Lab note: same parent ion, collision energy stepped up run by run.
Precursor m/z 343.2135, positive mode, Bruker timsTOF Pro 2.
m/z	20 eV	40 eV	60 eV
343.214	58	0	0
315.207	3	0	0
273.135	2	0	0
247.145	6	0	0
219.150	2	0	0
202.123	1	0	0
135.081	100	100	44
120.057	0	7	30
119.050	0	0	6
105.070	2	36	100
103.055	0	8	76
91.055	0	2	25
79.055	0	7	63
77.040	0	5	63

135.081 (C9H11O+) rules the low-energy spectrum, and 105.070 (C8H9+) rules the high-energy one.
Adduct	[M+H]+
Formula	C19H26N4O2
Smiles	CCc1c(NC(=O)C(C)C2CC2)nnn1CCc1ccc(OC)cc1
